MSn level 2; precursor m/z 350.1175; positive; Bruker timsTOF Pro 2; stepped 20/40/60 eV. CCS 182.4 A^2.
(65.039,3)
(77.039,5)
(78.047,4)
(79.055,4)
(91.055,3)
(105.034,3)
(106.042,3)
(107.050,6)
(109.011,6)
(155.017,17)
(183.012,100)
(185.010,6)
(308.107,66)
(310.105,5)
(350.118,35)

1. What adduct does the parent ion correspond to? [M+H]+
2. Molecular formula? C16H19N3O4S
3. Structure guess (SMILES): Cc1nc(C2CCCN(C(=O)c3cccc(S(C)(=O)=O)c3)C2)no1
